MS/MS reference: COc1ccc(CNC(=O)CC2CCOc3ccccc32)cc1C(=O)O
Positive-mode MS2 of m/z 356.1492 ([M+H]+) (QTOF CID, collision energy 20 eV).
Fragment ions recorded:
mz,intensity
131.049,54
133.029,21
133.066,23
164.071,26
165.055,999
175.076,21
204.102,27
338.139,604
CCS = 178.8
